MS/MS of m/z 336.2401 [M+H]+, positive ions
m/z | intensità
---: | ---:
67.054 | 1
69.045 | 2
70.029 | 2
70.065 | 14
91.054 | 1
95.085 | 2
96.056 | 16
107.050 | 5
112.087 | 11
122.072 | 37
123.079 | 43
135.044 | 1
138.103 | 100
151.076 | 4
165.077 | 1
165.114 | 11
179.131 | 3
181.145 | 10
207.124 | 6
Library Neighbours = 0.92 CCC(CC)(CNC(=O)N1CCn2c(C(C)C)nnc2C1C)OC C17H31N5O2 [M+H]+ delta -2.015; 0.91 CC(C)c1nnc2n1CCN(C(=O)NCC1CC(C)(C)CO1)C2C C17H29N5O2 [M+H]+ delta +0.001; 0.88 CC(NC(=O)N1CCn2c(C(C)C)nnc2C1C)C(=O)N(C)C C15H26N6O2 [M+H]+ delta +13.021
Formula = C17H29N5O2
Smiles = CC1CC(CNC(=O)N2CCn3c(C(C)C)nnc3C2C)CCO1
Instrument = Bruker timsTOF Pro 2
Collision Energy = 60 eV
Ccs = 185.4
